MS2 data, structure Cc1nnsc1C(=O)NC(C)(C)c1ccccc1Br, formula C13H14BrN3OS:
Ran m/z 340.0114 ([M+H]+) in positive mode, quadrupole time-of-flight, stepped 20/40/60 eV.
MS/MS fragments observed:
[101.0170, 100]|[144.0228, 58]|[340.0118, 46]|[168.9650, 13]
